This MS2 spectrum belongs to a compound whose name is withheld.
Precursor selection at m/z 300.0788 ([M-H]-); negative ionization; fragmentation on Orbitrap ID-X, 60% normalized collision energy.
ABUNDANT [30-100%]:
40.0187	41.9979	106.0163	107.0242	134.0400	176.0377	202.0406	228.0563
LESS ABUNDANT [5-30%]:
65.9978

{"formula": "C15H12FN3O3", "groups": "ester; benzene ring; imidazole; aryl fluoride", "smiles": "CCOC(=O)c1cn2cc(-c3ccc(F)cc3)[nH]c(=O)c2n1"}
